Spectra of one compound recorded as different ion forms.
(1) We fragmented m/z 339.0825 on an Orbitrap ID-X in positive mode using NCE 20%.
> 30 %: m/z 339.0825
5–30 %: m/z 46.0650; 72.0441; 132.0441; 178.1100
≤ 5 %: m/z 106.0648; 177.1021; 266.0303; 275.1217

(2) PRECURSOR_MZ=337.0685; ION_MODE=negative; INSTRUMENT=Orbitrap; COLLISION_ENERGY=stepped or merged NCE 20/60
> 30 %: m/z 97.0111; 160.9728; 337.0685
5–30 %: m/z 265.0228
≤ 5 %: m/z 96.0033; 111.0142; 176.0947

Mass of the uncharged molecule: 338.0752 from 339.0825 as [M+H]+; 338.0758 from 337.0685 as [M-H]-.
Question: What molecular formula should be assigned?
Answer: C15H18N2O3S2
Question: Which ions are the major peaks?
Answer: from the [M-H]- precursor, 265.0228 C12H11NO2S2-; 160.9728 C5H5O2S2-; 111.0142 C5H5NS-; 97.0111 C5H5S-
Question: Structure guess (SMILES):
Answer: Cc1ccc(S(=O)(=O)Nc2ccc(CC(=O)N(C)C)cc2)s1
